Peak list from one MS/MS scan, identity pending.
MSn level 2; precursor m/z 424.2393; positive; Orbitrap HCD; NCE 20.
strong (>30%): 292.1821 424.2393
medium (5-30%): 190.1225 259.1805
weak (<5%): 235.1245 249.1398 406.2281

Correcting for [M+H]+, the parent compound comes out at 424.2393 - 1.0073 = 423.2320 Da.
Mass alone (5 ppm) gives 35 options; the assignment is C25H30FN3O2, error -0.4 ppm, RDBE 12.
Sub-formulas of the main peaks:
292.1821 C16H23FN3O+, loss of C9H8O
259.1805 C16H23N2O+, loss of C9H8FNO
249.1398 C14H18FN2O+, loss of C11H13NO
190.1225 C12H16NO+, loss of C13H15FN2O
The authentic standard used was 1-[(4-FLUOROPHENYL)METHYL]-3-{4-[2-(3-METHYLPHENYL)ACETYL]-1,4-DIAZEPAN-1-YL}PYRROLIDIN-2-ONE, C25H30FN3O2, SMILES Cc1cccc(CC(=O)N2CCCN(C3CCN(Cc4ccc(F)cc4)C3=O)CC2)c1.
